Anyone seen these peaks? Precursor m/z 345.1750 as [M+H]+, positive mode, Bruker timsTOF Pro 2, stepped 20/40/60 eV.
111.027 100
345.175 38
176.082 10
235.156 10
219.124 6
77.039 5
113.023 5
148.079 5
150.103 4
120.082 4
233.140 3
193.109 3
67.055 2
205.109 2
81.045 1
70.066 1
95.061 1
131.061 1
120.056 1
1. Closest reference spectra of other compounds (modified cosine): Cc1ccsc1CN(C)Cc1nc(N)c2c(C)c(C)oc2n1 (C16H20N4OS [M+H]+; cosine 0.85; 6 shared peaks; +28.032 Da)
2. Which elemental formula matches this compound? C18H24N4OS
3. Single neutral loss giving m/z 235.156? C6H6S
4. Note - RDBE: 9
5. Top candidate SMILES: N(Cc1sccc1C)(C(=O)c1ccc(N2CCCC2)nn1)C(C)C
6. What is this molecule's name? N-[(3-methylthiophen-2-yl)methyl]-N-(propan-2-yl)-6-(pyrrolidin-1-yl)pyridazine-3-carboxamide
